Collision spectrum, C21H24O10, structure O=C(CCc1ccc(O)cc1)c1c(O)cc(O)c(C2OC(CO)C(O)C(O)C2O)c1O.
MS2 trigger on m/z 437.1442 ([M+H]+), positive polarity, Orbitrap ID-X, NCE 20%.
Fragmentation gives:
**+++, 30-100%** 107.0490 [C7H7O+] 341.1016 [C19H17O6+] 317.1019 [C17H17O6+] 353.1014 [C20H17O6+] 287.0914 [C16H15O5+] 299.0915 [C17H15O5+] 235.0601 [C12H11O5+]
**++, 5-30%** 275.0913 [C15H15O5+]
